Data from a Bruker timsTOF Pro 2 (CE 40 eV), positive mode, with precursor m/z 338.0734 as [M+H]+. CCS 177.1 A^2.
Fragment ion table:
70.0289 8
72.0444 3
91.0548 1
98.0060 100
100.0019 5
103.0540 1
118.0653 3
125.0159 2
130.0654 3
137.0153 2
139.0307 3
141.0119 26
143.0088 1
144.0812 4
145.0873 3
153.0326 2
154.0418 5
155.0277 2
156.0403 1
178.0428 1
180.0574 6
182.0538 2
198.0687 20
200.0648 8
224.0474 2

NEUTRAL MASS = 337.0652
PRECURSOR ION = C15H17ClN3O2S+
FORMULA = C15H16ClN3O2S
RDBE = 9
SMILES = O=C(NCc1nccs1)N1CCOC(c2ccccc2Cl)C1
